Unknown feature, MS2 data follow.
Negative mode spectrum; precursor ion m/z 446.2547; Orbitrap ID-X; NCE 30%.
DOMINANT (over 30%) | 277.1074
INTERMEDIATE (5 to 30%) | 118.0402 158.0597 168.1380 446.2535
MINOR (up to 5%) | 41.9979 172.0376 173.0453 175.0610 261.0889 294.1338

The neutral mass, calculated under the [M-H]- assumption, is 446.2547 + 1.0073 = 447.2620 Da.
There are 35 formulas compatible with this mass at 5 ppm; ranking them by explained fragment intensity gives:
C26H33N5O2 -3.2 ppm, 100%
C26H41NOS2 -2.2 ppm, 93%
C19H38F4N3O2P -4.0 ppm, 88%
C20H38ClF4N3O -4.4 ppm, 88%
C26H41NOS2 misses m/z 118.0402; C26H33N5O2 gets it as C6H4N3-.
We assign C26H33N5O2, which fits the MS/MS peaks best (-3.2 ppm; RDBE = 13).
Top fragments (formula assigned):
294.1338 C16H16N5O-, loss of C10H16O
277.1074 C16H13N4O-, loss of C10H19NO
118.0402 C6H4N3-, loss of C20H28N2O2
In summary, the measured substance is CC(C)C1CCC(C(=O)NC(Cc2ccccc2)C(=O)NCc2nnc3ccccn23)CC1, of composition C26H33N5O2.
